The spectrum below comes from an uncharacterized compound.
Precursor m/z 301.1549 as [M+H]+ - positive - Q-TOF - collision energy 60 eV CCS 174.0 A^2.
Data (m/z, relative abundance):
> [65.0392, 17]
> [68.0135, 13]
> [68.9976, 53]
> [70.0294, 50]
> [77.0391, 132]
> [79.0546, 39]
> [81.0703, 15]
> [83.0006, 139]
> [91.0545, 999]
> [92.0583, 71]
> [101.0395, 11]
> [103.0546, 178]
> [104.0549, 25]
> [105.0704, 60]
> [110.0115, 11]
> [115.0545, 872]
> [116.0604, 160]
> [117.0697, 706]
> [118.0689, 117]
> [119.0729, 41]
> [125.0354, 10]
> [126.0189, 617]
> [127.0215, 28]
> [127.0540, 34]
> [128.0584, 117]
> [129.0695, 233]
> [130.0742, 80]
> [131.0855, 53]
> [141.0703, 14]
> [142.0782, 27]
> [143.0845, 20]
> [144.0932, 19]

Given [M+H]+, one obtains M = 301.1549 - 1.0073 = 300.1476 Da.
Of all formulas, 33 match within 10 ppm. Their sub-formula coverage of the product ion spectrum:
C17H20N2O3 +0.8 ppm, 93%
C15H22F2N2S +1.5 ppm, 84%
C10H20N8OS -1.5 ppm, 72%
C11H21N6O2P +4.2 ppm, 80%
C10H17FN8O2 +5.9 ppm, 80%
m/z 83.0006 is explained by C17H20N2O3 as C3HNO2+; no subformula of C15H22F2N2S matches it.
Of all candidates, C17H20N2O3 explains the product ions best (+0.8 ppm, RDBE 9).
Taking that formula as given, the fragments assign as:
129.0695 C10H9+, loss of C7H12N2O3
126.0189 C5H4NO3+, loss of C12H17N
117.0697 C9H9+, loss of C8H12N2O3
115.0545 C9H7+, loss of C8H14N2O3
91.0545 C7H7+, loss of C10H14N2O3; benzyl/tropylium
Verdict: 5-(2,2-dimethyl-4-phenylpyrrolidine-1-carbonyl)-3-methoxy-1,2-oxazole, formula C17H20N2O3, SMILES COc1cc(C(=O)N2CC(c3ccccc3)CC2(C)C)on1.
Positional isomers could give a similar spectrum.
